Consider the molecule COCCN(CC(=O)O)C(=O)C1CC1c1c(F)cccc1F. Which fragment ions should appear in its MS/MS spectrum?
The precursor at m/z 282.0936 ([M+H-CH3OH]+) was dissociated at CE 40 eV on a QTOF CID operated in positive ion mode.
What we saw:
127.037(0.92) 133.043(0.62) 142.066(0.08) 151.036(0.47) 153.053(1.00) 181.051(0.14)
